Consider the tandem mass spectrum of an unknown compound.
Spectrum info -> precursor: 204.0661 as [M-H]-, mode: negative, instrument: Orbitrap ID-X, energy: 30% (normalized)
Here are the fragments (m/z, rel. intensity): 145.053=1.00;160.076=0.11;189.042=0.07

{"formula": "C11H11NO3", "smiles": "COc1ccc2[nH]c(C)c(C(=O)O)c2c1"}
